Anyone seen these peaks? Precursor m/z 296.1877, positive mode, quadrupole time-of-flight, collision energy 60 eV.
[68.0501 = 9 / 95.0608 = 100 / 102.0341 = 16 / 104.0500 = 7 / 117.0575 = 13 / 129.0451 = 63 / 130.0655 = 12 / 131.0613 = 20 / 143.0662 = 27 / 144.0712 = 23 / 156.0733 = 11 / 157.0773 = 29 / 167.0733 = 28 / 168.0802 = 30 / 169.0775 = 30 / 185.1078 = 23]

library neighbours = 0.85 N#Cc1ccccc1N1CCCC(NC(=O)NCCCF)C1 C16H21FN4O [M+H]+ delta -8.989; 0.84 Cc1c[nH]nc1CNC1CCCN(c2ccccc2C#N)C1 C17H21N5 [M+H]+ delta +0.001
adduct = [M+H]+
neutral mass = 295.1797
candidate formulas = C17H21N5 (+2.5 ppm), C16H25NO4 (+7.0 ppm), C12H27FN3O2P (-7.0 ppm); 15 CHNOPSFCl formulas within 10 ppm
formula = C17H21N5
rdbe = 10
groups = secondary amine, aniline nitrogen, nitrile, benzene ring, piperidine, pyrazole
smiles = C1CCC(NCc2c[nH]nc2C)CN1c1ccccc1C#N
